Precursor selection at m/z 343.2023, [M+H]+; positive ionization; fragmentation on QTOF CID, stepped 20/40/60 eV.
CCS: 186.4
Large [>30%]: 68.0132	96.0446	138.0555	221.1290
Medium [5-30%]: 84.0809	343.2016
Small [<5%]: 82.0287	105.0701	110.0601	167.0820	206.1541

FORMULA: C20H26N2O3
FRAGMENTS: 221.1290 C12H17N2O2+, 138.0555 C7H8NO2+, 96.0446 C5H6NO+, 84.0809 C5H10N+, 68.0132 C3H2NO+
DIAGNOSTIC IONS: 84.0809 = tetrahydropyridinium (piperidine type)
SMILES: CCc1noc(C)c1C(=O)N1CCC(Oc2c(C)cccc2C)CC1
